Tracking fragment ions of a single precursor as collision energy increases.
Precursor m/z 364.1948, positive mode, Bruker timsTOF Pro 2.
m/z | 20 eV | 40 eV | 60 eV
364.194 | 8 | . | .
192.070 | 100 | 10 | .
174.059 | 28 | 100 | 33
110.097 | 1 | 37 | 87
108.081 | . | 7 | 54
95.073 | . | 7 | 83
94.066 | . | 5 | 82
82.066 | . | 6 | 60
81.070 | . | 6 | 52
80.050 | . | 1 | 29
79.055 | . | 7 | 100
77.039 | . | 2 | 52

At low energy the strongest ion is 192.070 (C7H14NO3S+), but at high energy 79.055 (C6H7+) outgrows it.
adduct	[M+H]+
formula	C20H29NO3S
name	4-hydroxy-4-({1-phenyl-2-azaspiro[3.5]nonan-2-yl}methyl)-1lambda6-thiane-1,1-dione
smiles	O=S1(=O)CCC(O)(CN2CC3(CCCCC3)C2c2ccccc2)CC1
